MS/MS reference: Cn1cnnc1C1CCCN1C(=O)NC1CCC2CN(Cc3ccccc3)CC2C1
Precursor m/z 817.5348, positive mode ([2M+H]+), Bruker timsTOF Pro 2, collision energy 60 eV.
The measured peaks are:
over 30%: [409.2717 [C23H33N6O+]; 257.1665 [C16H21N2O+]; 153.1145 [C7H13N4+]; 84.0567 [C3H6N3+]]
up to 5%: [215.1615; 214.1598 [C15H20N+]; 155.1151; 70.0661 [C4H8N+]]
